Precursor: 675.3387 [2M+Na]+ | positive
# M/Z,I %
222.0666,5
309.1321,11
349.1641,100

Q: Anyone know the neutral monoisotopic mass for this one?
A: 326.1743
Q: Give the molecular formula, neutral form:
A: C18H22N4O2
Q: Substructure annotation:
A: amide; benzene ring; pyrazole
Q: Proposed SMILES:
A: C=C(C)CN(CC)C(=O)C(=O)Nc1ccccc1-n1nccc1C
Q: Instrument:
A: Bruker timsTOF Pro 2
Q: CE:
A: stepped 20/40/60 eV
Q: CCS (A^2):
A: 244.1
